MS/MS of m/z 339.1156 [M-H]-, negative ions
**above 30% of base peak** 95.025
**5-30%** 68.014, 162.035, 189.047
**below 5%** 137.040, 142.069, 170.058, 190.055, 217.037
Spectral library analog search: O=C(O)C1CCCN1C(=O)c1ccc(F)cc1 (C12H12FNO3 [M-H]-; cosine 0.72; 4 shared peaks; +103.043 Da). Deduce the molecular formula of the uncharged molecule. C19H17FN2O3. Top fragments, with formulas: 189.047 C10H6FN2O-, 95.025 C4H3N2O-, 68.014 C3H2NO-. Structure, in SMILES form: O=C(Cc1coc(-c2ccc(F)cc2)n1)NC(CO)c1ccccc1. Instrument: Bruker timsTOF Pro 2. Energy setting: 60 eV. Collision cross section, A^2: 187.8.
